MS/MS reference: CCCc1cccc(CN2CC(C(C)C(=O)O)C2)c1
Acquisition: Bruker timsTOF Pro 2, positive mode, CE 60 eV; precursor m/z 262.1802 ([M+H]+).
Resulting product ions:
* 105.0707 : 100.0
* 91.0548 : 73.3
* 77.0388 : 49.4
* 103.0551 : 45.8
* 79.0545 : 41.1
* 104.0625 : 31.1
* 78.0464 : 23.1
* 133.1018 : 16.2
* 117.0706 : 16.1
* 115.0546 : 8.5
* 118.0783 : 5.8
* 65.0384 : 3.4
* 80.0497 : 2.9
* 93.0705 : 2.4
